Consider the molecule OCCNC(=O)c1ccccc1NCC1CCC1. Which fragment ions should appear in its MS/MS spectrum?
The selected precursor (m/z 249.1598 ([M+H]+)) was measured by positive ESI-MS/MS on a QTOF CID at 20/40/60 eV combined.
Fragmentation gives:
```
77.0392 -- 5
115.0549 -- 9
117.0587 -- 19
120.0454 -- 8
130.0663 -- 14
132.0459 -- 5
132.0817 -- 26
142.0659 -- 6
144.0817 -- 4
146.0614 -- 3
154.0663 -- 5
160.0769 -- 27
168.0820 -- 13
170.0975 -- 79
188.1079 -- 100
249.1607 -- 3
```
Collision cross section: 160.9
